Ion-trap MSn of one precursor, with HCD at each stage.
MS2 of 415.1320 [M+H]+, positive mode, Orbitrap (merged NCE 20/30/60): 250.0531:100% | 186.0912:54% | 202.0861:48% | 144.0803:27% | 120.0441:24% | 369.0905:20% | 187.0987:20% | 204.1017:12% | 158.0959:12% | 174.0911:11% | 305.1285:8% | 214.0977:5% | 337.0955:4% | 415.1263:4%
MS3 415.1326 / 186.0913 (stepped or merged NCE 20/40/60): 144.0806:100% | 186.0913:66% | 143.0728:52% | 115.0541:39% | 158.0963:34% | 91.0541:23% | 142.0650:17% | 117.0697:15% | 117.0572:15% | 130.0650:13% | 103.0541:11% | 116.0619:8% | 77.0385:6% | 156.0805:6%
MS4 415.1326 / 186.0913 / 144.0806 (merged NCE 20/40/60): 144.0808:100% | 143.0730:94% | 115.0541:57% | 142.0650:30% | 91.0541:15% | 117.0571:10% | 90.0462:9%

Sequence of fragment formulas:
C21H23N2O5S+, minus C9H11NO4S gives C12H12NO+, minus C2H2O gives C10H10N+
1. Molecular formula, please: C21H22N2O5S
2. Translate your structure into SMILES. CCOC(=O)c1ccccc1NS(=O)(=O)c1cc2c3c(c1)CCC(=O)N3CCC2
